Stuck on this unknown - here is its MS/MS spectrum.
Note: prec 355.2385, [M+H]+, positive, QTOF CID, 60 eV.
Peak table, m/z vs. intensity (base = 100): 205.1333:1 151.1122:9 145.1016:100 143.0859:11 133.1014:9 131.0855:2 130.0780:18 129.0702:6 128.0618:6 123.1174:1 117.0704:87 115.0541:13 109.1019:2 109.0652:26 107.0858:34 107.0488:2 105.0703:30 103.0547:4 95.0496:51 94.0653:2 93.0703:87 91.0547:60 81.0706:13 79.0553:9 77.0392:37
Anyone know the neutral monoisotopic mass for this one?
354.2307
What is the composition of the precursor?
C22H31N2O2+
Which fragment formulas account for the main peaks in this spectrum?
145.1016 C11H13+, 117.0704 C9H9+, 107.0858 C8H11+, 105.0703 C8H9+, 95.0496 C6H7O+, 93.0703 C7H9+, 91.0547 C7H7+, 77.0392 C6H5+
Identify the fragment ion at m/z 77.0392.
C6H5+
Formula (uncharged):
C22H30N2O2
Total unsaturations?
9
Structural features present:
alcohol; urea; benzene ring
Suggested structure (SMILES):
O=C(NCCC1Cc2ccccc2C1)NC12CC3CC(CC(O)(C3)C1)C2
